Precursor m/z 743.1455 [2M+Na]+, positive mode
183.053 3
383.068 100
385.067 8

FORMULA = C17H16N2O5S
SMILES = COC(=O)c1cccc(S(=O)(=O)N2CC(=O)N(C)c3ccccc32)c1
NAME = methyl 3-[(4-methyl-3-oxo-1,2,3,4-tetrahydroquinoxalin-1-yl)sulfonyl]benzoate
INSTRUMENT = Bruker timsTOF Pro 2
COLLISION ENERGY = stepped 20/40/60 eV
CCS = 251.5
